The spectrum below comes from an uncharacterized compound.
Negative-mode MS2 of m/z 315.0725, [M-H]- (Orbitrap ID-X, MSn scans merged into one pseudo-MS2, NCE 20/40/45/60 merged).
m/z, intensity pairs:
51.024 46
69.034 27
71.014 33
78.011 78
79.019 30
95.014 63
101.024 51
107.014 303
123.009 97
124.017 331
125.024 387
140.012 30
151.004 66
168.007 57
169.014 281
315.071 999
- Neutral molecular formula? C13H16O9
- Structural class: Benzenoids > Benzene and substituted derivatives > Benzoic acids and derivatives
- SMILES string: O=C(OC1COC(CO)C(O)C1O)c1cc(O)c(O)c(O)c1
- What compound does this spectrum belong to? Ginnalin C
